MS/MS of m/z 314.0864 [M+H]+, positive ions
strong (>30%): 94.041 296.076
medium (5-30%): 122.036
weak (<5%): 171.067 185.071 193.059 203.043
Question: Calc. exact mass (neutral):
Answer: 313.0787
Question: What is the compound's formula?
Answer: C12H10F3N5O2
Question: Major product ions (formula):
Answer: 296.076 C12H9F3N5O+, 193.059 C7H8F3N2O+, 171.067 C9H7N4+
Question: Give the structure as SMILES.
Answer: Nc1nccnc1C(=O)Nc1cccn(CC(F)(F)F)c1=O
Question: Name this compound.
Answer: 3-amino-N-[2-oxo-1-(2,2,2-trifluoroethyl)-1,2-dihydropyridin-3-yl]pyrazine-2-carboxamide
Question: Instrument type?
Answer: Bruker timsTOF Pro 2
Question: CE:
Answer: 40 eV
Question: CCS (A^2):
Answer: 161.6
